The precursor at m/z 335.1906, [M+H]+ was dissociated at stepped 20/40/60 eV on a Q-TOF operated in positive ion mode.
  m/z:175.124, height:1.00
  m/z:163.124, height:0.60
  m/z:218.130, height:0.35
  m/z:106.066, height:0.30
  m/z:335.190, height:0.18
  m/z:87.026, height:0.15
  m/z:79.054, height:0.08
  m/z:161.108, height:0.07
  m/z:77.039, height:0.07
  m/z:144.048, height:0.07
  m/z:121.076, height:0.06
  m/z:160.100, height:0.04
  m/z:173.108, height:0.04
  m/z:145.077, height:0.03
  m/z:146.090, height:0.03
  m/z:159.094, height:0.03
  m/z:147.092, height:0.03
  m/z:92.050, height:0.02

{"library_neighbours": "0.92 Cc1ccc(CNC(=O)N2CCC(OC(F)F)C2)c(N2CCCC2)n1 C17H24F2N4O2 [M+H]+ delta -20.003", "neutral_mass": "334.1827", "formula": "C17H26N4OS", "fragments": "218.130 C12H16N3O+; 175.124 C11H15N2+; 163.124 C10H15N2+", "smiles": "Cc1ccc(CNC(=O)N(C)C2CCSC2)c(N2CCCC2)n1"}
